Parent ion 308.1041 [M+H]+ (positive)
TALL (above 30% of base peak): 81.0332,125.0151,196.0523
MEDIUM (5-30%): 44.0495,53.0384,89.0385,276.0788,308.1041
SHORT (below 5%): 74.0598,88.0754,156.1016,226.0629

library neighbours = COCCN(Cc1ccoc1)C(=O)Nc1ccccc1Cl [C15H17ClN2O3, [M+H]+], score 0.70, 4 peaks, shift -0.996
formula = C16H18ClNO3
fragments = 276.0788 C15H15ClNO2+; 196.0523 C10H11ClNO+; 125.0151 C7H6Cl+; 89.0385 C7H5+; 88.0754 C4H10NO+; 81.0332 C5H5O+; 53.0384 C4H5+; 44.0495 C2H6N+
diagnostic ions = 125.0151 = chlorobenzyl
smiles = COCCN(Cc1ccoc1)C(=O)Cc1ccccc1Cl
instrument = Orbitrap ID-X, MSn scans merged into one pseudo-MS2
collision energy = stepped or merged NCE 15/20/40/60
